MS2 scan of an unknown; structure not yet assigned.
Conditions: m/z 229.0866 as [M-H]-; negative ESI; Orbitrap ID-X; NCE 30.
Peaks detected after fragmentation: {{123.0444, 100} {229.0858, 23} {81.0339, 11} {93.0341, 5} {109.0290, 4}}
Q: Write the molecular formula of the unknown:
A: C14H14O3
Q: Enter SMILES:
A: Oc1ccc(CCc2cc(O)cc(O)c2)cc1
Q: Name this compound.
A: Dihydroresveratrol
Q: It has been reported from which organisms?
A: Hydrangea serrata, Hydrangea macrophylla
